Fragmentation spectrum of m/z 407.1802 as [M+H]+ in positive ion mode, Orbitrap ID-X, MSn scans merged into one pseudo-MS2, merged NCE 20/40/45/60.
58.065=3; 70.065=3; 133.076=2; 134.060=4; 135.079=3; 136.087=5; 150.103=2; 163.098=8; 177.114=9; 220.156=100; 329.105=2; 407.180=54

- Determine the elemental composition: C19H21F3N6O
- For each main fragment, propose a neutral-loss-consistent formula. 220.156 C11H18N5+; 177.114 C9H13N4+; 163.098 C8H11N4+
- Substructure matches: urea; benzene ring; piperazine; trifluoromethyl
- Proposed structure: CC1CN=C2C=C(N3CCN(C(=O)Nc4ccc(C(F)(F)F)cc4)CC3)N=CN21
- Annotated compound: 4-{3-METHYL-2H,3H-IMIDAZO[1,2-C]PYRIMIDIN-7-YL}-N-[4-(TRIFLUOROMETHYL)PHENYL]PIPERAZINE-1-CARBOXAMIDE
